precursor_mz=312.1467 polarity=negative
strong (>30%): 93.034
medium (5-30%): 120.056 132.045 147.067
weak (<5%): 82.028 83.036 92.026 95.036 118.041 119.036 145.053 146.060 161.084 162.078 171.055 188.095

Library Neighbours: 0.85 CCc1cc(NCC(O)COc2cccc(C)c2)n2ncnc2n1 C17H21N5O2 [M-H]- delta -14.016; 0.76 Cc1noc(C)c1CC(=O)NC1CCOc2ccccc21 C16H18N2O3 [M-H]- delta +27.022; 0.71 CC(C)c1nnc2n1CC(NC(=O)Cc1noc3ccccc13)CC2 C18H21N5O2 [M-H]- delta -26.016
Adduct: [M-H]-
Formula: C16H19N5O2
Fragments: 161.084 C8H9N4-, 147.067 C7H7N4-, 119.036 C5H3N4-, 93.034 C6H5O-
Groups: alcohol; benzene ring; pyrimidine
Smiles: CCc1cc(NCC(O)COc2ccccc2)n2ncnc2n1
Instrument: Bruker timsTOF Pro 2
Collision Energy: 60 eV
Ccs: 180.6
